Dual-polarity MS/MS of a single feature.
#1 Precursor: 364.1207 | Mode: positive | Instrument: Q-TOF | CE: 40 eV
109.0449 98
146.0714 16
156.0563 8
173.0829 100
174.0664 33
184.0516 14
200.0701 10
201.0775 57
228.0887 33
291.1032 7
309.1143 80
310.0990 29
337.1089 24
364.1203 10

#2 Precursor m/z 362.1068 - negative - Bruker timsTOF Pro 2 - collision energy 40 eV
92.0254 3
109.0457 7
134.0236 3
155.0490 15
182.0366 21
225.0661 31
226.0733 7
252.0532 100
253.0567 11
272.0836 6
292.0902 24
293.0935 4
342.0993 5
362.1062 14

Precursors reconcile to 363.1134 from 364.1207 as [M+H]+; 363.1141 from 362.1068 as [M-H]-.
Question: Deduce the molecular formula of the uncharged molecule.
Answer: C19H14FN5O2
Question: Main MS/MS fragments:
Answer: from the [M-H]- precursor, 342.0993 C19H12N5O2-, 252.0532 C12H6N5O2-, 109.0457 C7H6F-
Question: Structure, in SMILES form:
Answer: O=C(Cc1ccccc1F)Nc1ccc(-n2ncc3c(=O)[nH]cnc32)cc1
